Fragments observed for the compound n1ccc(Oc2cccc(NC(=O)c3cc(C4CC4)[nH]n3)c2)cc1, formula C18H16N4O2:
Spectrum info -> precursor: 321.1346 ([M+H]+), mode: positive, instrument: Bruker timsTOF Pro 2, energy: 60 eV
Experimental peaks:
[77.0390,1.00] <C6H5+>; [79.0422,0.14] <C5H5N+>; [79.0547,0.06] <C6H7+>; [80.0497,0.12] <C5H6N+>; [90.0337,0.09] <C6H4N+>; [92.0498,0.17] <C6H6N+>; [96.0448,0.90] <C5H6NO+>; [115.0548,0.20]; [130.0656,0.07]; [135.0559,0.92] <C7H7N2O+>; [141.0573,0.08] <C10H7N+>; [142.0661,0.17] <C10H8N+>; [143.0726,0.20] <C10H9N+>; [157.0770,0.13] <C10H9N2+>; [159.0914,0.11] <C10H11N2+>; [169.0764,0.09] <C11H9N2+>; [170.0606,0.11] <C11H8NO+>; [185.0714,0.26] <C11H9N2O+>; [187.0872,0.36] <C11H11N2O+>; [213.0662,0.59] <C12H9N2O2+>
Collision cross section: 187.9
